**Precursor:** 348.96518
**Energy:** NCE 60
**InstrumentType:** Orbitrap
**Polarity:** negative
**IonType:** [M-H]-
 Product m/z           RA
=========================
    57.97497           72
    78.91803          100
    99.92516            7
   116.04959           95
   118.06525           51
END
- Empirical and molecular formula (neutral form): C14H11BrN2O2S
- Proposed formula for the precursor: C14H10BrN2O2S-
- Ring/double-bond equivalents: 10
- SMILES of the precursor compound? O=C(NC(=S)N1CCc2ccccc21)c1ccc(Br)o1
